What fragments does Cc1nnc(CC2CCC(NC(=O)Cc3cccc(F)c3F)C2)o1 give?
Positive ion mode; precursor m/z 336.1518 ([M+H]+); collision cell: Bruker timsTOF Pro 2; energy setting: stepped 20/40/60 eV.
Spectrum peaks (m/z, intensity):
m/z 67.0543 : 13 C5H7+ / 79.0542 : 2 C6H7+ / 81.0699 : 4 C6H9+ / 99.0555 : 28 C4H7N2O+ / 101.0198 : 3 / 123.0919 : 3 C7H11N2+ / 126.0918 : 5 C7H12NO+ / 127.0358 : 50 C7H5F2+ / 140.1189 : 5 C7H14N3+ / 165.1030 : 100 / 172.0577 : 3 C8H8F2NO+ / 182.1295 : 40 / 211.0684 : 5 / 336.1525 : 67 C17H20F2N3O2+.
CCS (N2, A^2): 174.2
